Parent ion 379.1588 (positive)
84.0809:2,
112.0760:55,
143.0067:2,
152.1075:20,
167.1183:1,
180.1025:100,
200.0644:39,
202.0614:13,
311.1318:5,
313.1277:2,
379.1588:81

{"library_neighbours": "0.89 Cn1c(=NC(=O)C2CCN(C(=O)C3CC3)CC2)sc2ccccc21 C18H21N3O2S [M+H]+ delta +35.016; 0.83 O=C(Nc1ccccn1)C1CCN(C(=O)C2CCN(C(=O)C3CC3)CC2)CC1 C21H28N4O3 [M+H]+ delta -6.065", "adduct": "[M+H]+", "formula": "C20H24ClFN2O2", "name": "N-[(2-chloro-6-fluorophenyl)methyl]-1-cyclopropanecarbonyl-N-cyclopropylpiperidine-4-carboxamide", "smiles": "O=C(C1CCN(C(=O)C2CC2)CC1)N(Cc1c(F)cccc1Cl)C1CC1", "instrument": "Bruker timsTOF Pro 2", "collision_energy": "20 eV", "ccs": "183.2"}
